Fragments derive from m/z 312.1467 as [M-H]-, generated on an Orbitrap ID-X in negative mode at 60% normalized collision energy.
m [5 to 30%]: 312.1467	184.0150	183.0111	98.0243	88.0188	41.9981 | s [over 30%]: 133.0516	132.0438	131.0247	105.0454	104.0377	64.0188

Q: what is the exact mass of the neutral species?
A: 313.1539
Q: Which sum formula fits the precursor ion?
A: C16H18N5O2-
Q: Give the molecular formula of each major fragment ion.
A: 133.0516 C6H5N4-; 132.0438 C6H4N4-; 105.0454 C6H5N2-; 104.0377 C6H4N2-; 98.0243 C4H4NO2-; 64.0188 C4H2N-; 41.9981 CNO-
Q: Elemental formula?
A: C16H19N5O2
Q: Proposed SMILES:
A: O=C(Nc1ccc2n[nH]nc2c1)C1CC(=O)N(C2CCCC2)C1
